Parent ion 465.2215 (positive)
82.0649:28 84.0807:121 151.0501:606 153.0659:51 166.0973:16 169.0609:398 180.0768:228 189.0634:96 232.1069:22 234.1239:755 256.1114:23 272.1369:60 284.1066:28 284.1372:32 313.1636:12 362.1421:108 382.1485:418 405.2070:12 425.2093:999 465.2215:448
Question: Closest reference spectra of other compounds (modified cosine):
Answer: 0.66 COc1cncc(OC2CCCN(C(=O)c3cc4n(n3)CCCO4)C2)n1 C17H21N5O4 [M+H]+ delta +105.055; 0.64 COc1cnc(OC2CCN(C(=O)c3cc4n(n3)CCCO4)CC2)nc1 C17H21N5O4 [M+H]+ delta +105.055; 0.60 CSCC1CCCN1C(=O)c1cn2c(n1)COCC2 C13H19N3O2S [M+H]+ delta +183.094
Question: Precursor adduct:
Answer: [M+H]+
Question: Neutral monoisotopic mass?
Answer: 464.2148
Question: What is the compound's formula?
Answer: C22H27F3N6O2
Question: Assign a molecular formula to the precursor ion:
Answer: C22H28F3N6O2+
Question: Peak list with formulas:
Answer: 425.2093 C22H26FN6O2+; 234.1239 C12H16N3O2+; 180.0768 C8H10N3O2+; 151.0501 C7H7N2O2+; 84.0807 C5H10N+
Question: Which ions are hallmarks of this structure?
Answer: 84.0807 = tetrahydropyridinium (piperidine type)
Question: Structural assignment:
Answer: O=C(c1cc2n(n1)CCCO2)N1CCC(N2CCN(c3ccc(C(F)(F)F)cn3)CC2)CC1
Question: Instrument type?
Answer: Orbitrap ID-X
Question: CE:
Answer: NCE 30%
